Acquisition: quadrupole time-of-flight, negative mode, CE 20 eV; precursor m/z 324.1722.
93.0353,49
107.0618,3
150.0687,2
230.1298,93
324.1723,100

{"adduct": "[M-H]-", "formula": "C19H23N3O2", "groups": "amide; benzene ring; pyrazole", "smiles": "O=C(NC1CCC(Oc2ccccc2)CC1)c1cc(C2CC2)[nH]n1"}
